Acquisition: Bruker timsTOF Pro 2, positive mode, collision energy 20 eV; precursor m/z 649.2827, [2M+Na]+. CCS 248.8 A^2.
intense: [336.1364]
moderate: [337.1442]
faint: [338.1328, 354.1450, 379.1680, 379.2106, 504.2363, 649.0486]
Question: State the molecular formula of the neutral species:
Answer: C14H23N3O3S
